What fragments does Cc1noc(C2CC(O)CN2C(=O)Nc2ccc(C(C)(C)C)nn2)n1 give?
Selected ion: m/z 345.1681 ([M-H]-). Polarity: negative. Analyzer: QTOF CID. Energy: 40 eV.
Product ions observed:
84.046 <13> <C4H6NO->, 91.030 <4> <C5H3N2->, 99.056 <37> <C4H7N2O->, 109.041 <100> <C5H5N2O->, 127.052 <52> <C5H7N2O2->, 135.044 <3>, 150.104 <39> <C8H12N3->, 176.081 <12> <C9H10N3O->, 220.145 <3>, 288.153 <2>
